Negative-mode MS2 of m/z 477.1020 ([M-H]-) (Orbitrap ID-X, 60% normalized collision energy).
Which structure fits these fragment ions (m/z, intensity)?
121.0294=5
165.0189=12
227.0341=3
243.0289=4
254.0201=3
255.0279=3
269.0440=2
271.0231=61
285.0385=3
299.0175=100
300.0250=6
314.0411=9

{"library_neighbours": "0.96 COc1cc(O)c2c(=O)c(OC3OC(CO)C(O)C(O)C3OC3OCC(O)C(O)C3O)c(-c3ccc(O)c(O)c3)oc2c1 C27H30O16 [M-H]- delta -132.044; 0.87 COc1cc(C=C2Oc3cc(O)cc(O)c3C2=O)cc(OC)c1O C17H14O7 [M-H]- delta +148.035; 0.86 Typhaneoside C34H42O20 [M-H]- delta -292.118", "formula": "C22H22O12", "class": "Flavonoid glycosides", "np_class": "Shikimates and Phenylpropanoids; Flavonoids", "groups": "phenol, alcohol, methoxy, glycoside, benzene ring", "smiles": "c1(O)cc(-c2oc3cc(OC)cc(O)c3c(=O)c2OC2OC(CO)C(O)C(O)C2O)ccc1O", "name": "Rhamnetin 3-O-", "reported_from": "Oxytropis strobilacea, Oxytropis racemosa"}
